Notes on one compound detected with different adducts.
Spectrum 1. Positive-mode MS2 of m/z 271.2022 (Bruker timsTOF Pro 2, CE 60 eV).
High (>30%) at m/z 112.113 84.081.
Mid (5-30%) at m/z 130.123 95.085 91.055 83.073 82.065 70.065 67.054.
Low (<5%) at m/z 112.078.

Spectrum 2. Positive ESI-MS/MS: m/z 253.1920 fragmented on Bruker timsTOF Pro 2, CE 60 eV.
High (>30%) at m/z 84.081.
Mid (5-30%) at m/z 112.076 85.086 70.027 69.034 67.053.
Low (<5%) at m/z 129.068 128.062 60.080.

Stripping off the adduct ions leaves 270.1949 from 271.2022 as [M+H]+; 270.1953 from 253.1920 as [M+H-H2O]+.
formula	C14H26N2O3
fragments	from the [M+H]+ precursor, 112.113 C7H14N+, 95.085 C7H11+, 84.081 C5H10N+, 70.065 C4H8N+, 67.054 C5H7+
name	N-{2-[2-(2-hydroxyethyl)piperidin-1-yl]-2-oxoethyl}-2,2-dimethylpropanamide
smiles	CC(C)(C)C(=O)NCC(=O)N1CCCCC1CCO
